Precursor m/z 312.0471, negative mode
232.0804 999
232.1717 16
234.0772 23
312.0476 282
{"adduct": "[M-H]-", "formula": "C14H16ClNO3S", "precursor_ion": "C14H15ClNO3S-", "fragments": "232.0804 C13H14NOS-", "smiles": "O=C(O)C1CC2CCCCC2N1C(=O)c1ccc(Cl)s1", "instrument": "Bruker timsTOF Pro 2", "collision_energy": "20 eV", "ccs": "171.8"}
